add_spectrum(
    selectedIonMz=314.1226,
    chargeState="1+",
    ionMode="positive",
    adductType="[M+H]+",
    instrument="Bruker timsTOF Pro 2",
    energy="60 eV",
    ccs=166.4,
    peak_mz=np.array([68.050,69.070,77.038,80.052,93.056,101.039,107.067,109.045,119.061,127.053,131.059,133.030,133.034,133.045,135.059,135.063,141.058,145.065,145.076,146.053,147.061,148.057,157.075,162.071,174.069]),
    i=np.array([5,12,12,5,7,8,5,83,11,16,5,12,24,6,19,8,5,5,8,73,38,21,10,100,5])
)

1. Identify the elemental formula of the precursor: C15H21FNO3S+
2. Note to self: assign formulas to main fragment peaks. 162.071 C10H9FN+, 147.061 C10H8F+, 146.053 C10H7F+, 133.034 C5H9O2S+, 109.045 C7H6F+
3. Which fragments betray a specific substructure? 109.045 = fluorobenzyl, 77.038 = phenyl
4. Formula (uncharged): C15H20FNO3S
5. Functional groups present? alcohol, tertiary amine, benzene ring, pyrrolidine, aryl fluoride
6. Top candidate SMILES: O=S1(=O)CCC(CN2CC(O)CC2c2ccc(F)cc2)C1
